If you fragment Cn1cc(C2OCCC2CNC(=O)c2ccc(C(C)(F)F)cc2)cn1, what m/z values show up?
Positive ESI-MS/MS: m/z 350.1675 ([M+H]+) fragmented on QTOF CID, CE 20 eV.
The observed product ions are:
83.050;0.09
147.092;0.03
153.103;0.53
165.103;1.00
169.047;0.07
268.115;0.09
350.168;0.03
